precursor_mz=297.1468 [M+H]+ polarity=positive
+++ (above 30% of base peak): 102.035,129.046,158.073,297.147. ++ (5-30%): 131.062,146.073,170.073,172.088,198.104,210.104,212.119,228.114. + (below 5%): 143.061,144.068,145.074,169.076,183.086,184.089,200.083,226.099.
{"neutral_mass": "296.1386", "formula": "C15H16N6O", "precursor_ion": "C15H17N6O+", "fragments": "228.114 C13H14N3O+, 212.119 C13H14N3+, 210.104 C13H12N3+, 198.104 C12H12N3+, 158.073 C9H8N3+, 146.073 C8H8N3+, 131.062 C8H7N2+, 129.046 C8H5N2+", "rdbe": "11", "smiles": "OC1(Cn2ccnn2)CCN(c2cnc3ccccc3n2)C1", "instrument": "Bruker timsTOF Pro 2", "collision_energy": "stepped 20/40/60 eV", "ccs": "166.2"}
